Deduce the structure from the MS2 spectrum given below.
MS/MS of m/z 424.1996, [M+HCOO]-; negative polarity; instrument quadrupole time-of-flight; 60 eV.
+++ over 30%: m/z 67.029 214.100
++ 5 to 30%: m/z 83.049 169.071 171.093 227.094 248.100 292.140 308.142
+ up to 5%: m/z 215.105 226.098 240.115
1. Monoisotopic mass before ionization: 379.2008
2. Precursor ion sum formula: C22H26N5O4-
3. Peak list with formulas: 226.098 C13H12N3O-, 214.100 C12H12N3O-, 171.093 C11H11N2-, 83.049 C5H7O-, 67.029 C3H3N2-
4. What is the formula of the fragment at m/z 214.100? C12H12N3O-
5. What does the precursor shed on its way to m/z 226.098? C9H14N2O3
6. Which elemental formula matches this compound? C21H25N5O2
7. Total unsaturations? 12
8. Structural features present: amide, alcohol, benzene ring, pyrazole
9. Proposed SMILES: O=C(NC1CC(Cn2cccn2)CC1O)c1ccc(C)c(-c2cnn(C)c2)c1
